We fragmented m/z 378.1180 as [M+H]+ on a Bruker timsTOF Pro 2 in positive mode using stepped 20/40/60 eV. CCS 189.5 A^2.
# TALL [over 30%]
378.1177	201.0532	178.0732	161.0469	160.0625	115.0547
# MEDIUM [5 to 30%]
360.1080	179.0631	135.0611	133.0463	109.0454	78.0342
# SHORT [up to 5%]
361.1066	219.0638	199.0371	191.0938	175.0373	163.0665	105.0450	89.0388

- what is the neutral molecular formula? C17H14F3N5O2
- Translate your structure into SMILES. Cn1nnc2c(C(=O)NC3(c4ccc(OC(F)(F)F)cc4)CC3)ccnc21
